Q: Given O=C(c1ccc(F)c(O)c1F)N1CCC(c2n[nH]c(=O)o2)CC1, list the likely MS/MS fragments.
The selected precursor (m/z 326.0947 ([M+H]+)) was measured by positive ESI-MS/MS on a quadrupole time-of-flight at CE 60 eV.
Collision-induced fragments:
**s [over 30%]** 101.0201; 129.0152; 157.0117
**m [5 to 30%]** 75.0046
Ion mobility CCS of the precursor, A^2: 172.1
